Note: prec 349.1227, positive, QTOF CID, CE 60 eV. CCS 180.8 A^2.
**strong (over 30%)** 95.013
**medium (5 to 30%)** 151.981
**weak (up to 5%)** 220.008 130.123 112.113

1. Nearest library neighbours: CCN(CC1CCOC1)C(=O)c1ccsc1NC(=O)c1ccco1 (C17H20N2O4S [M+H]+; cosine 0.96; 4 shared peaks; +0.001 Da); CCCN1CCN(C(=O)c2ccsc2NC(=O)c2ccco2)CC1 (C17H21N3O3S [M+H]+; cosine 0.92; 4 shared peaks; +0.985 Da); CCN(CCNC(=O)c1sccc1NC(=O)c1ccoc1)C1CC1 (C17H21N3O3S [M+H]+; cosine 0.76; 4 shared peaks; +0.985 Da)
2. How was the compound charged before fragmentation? [M+H]+
3. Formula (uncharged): C17H20N2O4S
4. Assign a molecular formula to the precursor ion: C17H21N2O4S+
5. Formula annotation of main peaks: 151.981 C6H2NO2S+; 112.113 C7H14N+; 95.013 C5H3O2+
6. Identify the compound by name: N-[3-(2,2,6-trimethylmorpholine-4-carbonyl)thiophen-2-yl]furan-2-carboxamide
7. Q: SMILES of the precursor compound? c1csc(NC(=O)c2ccco2)c1C(=O)N1CC(C)OC(C)(C)C1
